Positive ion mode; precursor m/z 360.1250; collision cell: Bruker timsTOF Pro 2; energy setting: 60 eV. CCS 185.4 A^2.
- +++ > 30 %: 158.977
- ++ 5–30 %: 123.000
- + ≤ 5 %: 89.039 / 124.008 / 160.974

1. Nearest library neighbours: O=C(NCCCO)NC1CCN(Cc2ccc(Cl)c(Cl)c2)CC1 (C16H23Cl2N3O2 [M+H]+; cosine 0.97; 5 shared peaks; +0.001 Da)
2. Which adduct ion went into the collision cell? [M+H]+
3. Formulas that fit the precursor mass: C13H22N5O3PS (-1.0 ppm), C12H16ClF2N9 (-2.2 ppm), C16H23Cl2N3O2 (+2.8 ppm), C13H20F3NO7 (-4.1 ppm); 87 CHNOPSFCl formulas within 10 ppm
4. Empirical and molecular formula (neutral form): C16H23Cl2N3O2
5. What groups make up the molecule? alcohol, tertiary amine, urea, benzene ring, piperidine, aryl chloride
6. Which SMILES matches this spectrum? c1(Cl)ccc(CN2CCC(NC(=O)NC(C)CO)CC2)cc1Cl
